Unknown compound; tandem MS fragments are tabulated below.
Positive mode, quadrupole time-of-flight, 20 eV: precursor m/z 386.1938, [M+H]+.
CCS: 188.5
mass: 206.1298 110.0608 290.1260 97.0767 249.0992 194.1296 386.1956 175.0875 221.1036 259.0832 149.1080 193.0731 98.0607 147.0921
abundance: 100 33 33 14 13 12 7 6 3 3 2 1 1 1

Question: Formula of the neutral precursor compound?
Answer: C18H23N7O3
Question: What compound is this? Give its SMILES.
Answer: Cc1c(C2C(CNc3c(C#N)c(=O)n(C)c(=O)n3C)CC(=O)N2C)cnn1C
